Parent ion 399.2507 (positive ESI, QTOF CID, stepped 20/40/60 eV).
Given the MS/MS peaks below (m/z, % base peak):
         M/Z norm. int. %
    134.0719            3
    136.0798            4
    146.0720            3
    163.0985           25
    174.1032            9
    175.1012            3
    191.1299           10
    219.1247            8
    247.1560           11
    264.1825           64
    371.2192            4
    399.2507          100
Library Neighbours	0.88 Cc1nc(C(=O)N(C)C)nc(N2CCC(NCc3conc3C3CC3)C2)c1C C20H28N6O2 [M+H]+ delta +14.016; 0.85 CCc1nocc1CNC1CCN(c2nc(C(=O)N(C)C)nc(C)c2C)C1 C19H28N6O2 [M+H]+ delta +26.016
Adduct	[M+H]+
Neutral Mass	398.2430
Formula	C21H30N6O2
Smiles	Cc1nc(C(=O)N(C)C)nc(N2CCC(NCc3conc3C3CCC3)C2)c1C
